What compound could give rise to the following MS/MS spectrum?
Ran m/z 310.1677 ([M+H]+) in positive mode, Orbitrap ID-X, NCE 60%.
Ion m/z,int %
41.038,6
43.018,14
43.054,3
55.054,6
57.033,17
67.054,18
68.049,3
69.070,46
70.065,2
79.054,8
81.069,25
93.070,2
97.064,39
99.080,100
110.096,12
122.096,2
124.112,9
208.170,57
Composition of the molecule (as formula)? C16H24ClN3O
Q: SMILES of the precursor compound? Clc1cnn(C2CC3CCC(C2)N3CC2CCOCC2)c1
